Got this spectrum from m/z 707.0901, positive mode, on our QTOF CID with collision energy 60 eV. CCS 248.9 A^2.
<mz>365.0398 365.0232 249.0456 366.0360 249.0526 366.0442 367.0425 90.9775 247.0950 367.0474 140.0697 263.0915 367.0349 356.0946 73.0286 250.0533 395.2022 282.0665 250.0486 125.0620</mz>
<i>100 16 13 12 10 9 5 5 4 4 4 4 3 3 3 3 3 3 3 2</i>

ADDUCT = [2M+Na]+
FORMULA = C17H14N2O2S2
FRAGMENTS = 249.0456 C13H10N2NaS+; 90.9775 C3NaO2+
NAME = 3-{[5-(4-methylphenyl)thieno[2,3-d]pyrimidin-4-yl]sulfanyl}oxolan-2-one
SMILES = Cc1ccc(-c2csc3ncnc(SC4CCOC4=O)c23)cc1
